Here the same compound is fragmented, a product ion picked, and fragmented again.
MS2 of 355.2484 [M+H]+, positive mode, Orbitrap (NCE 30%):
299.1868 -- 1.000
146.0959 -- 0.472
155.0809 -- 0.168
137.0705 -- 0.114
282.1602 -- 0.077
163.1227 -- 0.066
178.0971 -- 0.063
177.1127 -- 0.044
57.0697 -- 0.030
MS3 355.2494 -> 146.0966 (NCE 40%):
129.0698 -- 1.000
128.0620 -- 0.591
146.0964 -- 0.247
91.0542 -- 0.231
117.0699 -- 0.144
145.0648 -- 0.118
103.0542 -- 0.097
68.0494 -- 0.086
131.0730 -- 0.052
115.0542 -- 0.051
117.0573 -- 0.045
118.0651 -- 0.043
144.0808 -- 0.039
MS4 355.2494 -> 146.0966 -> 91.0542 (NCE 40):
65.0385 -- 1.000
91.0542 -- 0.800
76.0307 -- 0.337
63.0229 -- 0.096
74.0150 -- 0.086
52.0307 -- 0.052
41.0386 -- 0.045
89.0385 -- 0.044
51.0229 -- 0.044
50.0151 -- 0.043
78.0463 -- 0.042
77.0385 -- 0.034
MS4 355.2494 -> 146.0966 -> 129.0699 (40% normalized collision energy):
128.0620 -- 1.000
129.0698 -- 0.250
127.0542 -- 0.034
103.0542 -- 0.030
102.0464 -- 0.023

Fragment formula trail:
C21H31N4O+ -(C11H19N3O)-> C10H12N+ -(C3H5N)-> C7H7+
C21H31N4O+ -(C11H19N3O)-> C10H12N+ -(H3N)-> C10H9+
Q: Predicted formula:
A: C21H30N4O
Q: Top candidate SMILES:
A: CC(C)c1cc(C(=O)N2CC(N)C(c3ccccc3)C2)nn1C(C)(C)C
